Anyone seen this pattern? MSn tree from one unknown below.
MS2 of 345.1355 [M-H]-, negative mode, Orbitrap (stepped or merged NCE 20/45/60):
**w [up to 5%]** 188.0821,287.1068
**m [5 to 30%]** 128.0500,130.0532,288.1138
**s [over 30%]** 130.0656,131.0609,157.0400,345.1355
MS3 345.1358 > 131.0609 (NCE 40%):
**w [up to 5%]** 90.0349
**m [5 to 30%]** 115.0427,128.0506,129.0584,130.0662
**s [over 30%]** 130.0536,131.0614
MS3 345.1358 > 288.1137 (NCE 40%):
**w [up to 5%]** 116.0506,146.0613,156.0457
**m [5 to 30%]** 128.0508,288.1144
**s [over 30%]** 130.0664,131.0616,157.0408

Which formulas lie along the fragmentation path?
C20H17N4O2- -(C12H10N2O2)-> C8H7N2-
C20H17N4O2- -(C2H3NO)-> C18H14N3O-
Q: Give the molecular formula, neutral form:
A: C20H18N4O2
Q: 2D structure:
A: CNC(=O)c1cc2cc(NC(=O)Cc3c[nH]c4ccccc34)ccc2[nH]1
